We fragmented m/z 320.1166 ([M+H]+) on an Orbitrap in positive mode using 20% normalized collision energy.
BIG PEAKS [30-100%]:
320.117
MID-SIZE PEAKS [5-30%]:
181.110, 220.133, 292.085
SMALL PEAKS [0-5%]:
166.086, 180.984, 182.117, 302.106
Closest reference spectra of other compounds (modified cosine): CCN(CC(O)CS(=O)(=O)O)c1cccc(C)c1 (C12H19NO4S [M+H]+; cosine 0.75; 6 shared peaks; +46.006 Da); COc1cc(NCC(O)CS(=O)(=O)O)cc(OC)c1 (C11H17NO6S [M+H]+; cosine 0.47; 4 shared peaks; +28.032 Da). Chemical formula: C13H21NO6S. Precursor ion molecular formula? C13H22NO6S+. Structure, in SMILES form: CCN(CC(O)CS(=O)(=O)O)c1cc(OC)cc(OC)c1. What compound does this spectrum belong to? DAOS.
